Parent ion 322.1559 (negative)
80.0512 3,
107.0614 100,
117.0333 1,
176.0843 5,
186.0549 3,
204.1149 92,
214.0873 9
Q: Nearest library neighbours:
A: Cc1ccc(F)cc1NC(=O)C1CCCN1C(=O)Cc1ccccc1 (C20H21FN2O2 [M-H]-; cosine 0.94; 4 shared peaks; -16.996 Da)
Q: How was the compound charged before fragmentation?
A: [M-H]-
Q: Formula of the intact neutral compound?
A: C19H21N3O2
Q: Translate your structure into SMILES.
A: Cc1ccnc(NC(=O)C2CCCN2C(=O)Cc2ccccc2)c1
Q: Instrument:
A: Bruker timsTOF Pro 2
Q: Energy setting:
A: 40 eV
Q: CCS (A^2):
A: 184.1
